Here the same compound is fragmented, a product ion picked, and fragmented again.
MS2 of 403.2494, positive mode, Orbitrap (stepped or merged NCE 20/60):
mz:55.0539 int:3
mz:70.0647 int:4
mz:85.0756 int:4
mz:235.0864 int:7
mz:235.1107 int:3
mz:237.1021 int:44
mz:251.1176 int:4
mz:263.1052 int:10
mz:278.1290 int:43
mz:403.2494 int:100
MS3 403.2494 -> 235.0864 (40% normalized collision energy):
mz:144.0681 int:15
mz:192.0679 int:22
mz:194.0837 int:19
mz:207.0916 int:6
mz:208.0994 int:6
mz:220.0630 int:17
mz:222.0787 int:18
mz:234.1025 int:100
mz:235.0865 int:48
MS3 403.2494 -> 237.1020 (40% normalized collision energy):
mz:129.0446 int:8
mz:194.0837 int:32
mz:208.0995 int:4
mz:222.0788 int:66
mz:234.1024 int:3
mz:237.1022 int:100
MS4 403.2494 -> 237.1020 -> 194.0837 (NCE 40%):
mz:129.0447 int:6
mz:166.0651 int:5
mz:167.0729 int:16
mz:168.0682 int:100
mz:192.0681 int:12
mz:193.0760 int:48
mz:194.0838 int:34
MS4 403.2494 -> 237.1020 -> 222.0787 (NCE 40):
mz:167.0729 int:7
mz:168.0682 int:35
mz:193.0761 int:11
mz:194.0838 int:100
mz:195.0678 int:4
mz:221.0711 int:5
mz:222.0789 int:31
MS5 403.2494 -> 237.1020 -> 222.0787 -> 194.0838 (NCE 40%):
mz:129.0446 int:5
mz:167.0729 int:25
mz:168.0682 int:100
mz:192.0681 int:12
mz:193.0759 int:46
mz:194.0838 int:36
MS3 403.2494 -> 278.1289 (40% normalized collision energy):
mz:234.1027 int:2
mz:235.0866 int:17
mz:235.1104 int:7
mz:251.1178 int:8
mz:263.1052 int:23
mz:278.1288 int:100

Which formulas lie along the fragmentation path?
C25H31N4O+ -(C10H20N2)-> C15H11N2O+
C25H31N4O+ -(C10H18N2)-> C15H13N2O+ -(C2H3O)-> C13H10N2+
C25H31N4O+ -(C10H18N2)-> C15H13N2O+ -(CH3)-> C14H10N2O+ -(CO)-> C13H10N2+
C25H31N4O+ -(C8H15N)-> C17H16N3O+
Question: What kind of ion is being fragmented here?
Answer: [M+H]+
Question: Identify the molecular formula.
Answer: C25H30N4O
Question: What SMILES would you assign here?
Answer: COc1ccc(-c2nc(N3CCN(C4CCCCC4)CC3)c3ccccc3n2)cc1
